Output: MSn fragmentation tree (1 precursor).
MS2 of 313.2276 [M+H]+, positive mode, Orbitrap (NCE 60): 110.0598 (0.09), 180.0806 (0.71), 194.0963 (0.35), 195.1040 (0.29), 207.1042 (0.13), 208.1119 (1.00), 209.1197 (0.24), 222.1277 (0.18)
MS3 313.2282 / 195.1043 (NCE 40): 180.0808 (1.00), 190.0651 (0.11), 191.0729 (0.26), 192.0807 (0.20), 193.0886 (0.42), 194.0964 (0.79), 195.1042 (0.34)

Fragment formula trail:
C20H29N2O+, minus C6H16NO gives C14H13N+
What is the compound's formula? C20H28N2O
What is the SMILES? CCc1cccc(CC)c1C(OCCN(C)C)c1ccncc1
